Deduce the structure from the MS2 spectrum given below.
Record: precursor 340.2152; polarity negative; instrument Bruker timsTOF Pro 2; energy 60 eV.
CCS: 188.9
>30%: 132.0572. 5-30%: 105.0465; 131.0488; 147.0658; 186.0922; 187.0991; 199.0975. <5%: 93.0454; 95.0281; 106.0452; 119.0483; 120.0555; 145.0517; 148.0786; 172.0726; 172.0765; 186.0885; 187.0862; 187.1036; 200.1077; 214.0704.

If [M-H]- is correct, the neutral compound is 340.2152 + 1.0073 = 341.2225 Da.
Exam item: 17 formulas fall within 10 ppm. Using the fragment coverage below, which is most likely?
C16H28FN5O2 -0.7 ppm, 69%
C19H27N5O +2.7 ppm, 79%
C16H31N5OS -7.2 ppm, 69%
The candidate C19H27N5O wins on explained fragment intensity; error +2.7 ppm, RDBE 9.
Reading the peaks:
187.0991 C10H11N4-, loss of C9H15NO
132.0572 C7H6N3-, loss of C12H20N2O
93.0454 C5H5N2-, loss of C14H21N3O
The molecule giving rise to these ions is Cc1cn2nc(NC3CCN(C(=O)C(C)(C)C4CCC4)C3)ccc2n1 (C19H27N5O).
